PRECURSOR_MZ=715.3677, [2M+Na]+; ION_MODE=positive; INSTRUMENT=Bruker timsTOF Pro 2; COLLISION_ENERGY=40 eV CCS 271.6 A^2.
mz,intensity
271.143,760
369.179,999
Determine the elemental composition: C19H26N2O4. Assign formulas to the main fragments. 369.179 C19H26N2NaO4+; 271.143 C14H20N2NaO2+. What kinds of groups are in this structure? carboxylic acid; amide; tertiary amine; benzene ring; piperazine. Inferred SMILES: Cc1cc(C)cc(OCC(=O)N2CCN(C(C(=O)O)C3CC3)CC2)c1.
